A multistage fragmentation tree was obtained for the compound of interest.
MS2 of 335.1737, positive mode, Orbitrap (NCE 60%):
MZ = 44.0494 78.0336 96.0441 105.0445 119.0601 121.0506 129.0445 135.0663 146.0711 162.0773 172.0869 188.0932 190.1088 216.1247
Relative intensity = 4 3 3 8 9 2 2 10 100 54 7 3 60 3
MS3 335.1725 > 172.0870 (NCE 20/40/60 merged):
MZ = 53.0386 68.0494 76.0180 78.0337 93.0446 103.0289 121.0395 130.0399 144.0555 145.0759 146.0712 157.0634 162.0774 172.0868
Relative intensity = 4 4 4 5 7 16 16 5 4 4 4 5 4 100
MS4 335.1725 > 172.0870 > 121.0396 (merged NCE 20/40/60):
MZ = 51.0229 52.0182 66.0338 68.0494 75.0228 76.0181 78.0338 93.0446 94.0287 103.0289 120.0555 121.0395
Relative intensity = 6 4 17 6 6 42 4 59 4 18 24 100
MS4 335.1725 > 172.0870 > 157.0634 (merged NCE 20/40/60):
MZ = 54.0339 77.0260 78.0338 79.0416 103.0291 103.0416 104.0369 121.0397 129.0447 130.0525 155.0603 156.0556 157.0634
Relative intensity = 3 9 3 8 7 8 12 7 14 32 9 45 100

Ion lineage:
C17H19N8+ -(C7H9N5)-> C10H10N3+ -(CH3)-> C9H7N3+
Adduct: [M+H]+
Formula: C17H18N8
Name: 2-[4-(9-ethyl-9H-purin-6-yl)piperazin-1-yl]pyridine-3-carbonitrile
Smiles: CCn1cnc2c(N3CCN(c4ncccc4C#N)CC3)ncnc21
